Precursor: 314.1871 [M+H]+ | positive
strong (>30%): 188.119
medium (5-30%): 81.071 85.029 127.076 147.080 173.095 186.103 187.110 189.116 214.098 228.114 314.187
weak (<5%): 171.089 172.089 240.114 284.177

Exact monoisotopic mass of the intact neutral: 313.1790. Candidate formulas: C9H25FN7O2P (+2.2 ppm), C18H23N3O2 (+2.5 ppm), C17H28ClNO2 (-3.3 ppm), C13H23F4N3O (+6.7 ppm); 25 CHNOPSFCl formulas within 10 ppm. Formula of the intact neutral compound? C18H23N3O2. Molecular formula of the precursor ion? C18H24N3O2+. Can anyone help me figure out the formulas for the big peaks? 188.119 C11H14N3+, 186.103 C11H12N3+, 85.029 C4H5O2+. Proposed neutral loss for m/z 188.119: C7H10O2. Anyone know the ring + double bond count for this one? 9. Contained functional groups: amide; benzene ring; imidazole. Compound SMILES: Cn1c(C2CC2)nc2cc(NC(=O)CCC3CCCO3)ccc21. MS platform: Bruker timsTOF Pro 2. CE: 40 eV. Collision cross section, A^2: 183.5.
